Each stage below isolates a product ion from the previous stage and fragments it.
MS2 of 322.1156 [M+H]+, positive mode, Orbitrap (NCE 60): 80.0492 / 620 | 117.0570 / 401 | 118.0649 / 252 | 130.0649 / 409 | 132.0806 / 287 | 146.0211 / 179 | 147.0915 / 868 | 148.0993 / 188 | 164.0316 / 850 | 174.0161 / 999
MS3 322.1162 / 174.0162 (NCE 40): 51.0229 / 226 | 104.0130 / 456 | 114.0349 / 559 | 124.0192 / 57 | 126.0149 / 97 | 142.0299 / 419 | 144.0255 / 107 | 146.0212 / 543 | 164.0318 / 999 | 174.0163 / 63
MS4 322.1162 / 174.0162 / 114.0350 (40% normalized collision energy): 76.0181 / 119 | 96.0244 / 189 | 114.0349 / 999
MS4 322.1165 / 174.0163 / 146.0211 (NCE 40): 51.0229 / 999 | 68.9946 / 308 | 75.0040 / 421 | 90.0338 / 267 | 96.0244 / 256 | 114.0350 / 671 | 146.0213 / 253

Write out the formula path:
C16H15F3N3O+, minus C9H12N2 gives C7H3F3NO+, minus CO gives C6H3F3N+
{"formula": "C16H14F3N3O", "smiles": "O=C(c1ccc(C(F)(F)F)nc1)N1CCCC1c1cccnc1"}
